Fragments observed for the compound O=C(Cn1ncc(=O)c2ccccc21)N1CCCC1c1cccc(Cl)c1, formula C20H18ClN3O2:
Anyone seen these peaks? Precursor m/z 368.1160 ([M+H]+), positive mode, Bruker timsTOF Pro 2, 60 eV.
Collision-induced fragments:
+++ (over 30%): m/z 70.065 [C4H8N+]	125.016 [C7H6Cl+]	128.063 [C10H8+]	129.071 [C10H9+]	130.078 [C10H10+]	165.047 [C10H10Cl+]
++ (5 to 30%): m/z 104.050 [C7H6N+]	115.055 [C9H7+]	127.055 [C10H7+]	132.045 [C8H6NO+]	147.056 [C8H7N2O+]
Ion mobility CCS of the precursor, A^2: 184.4
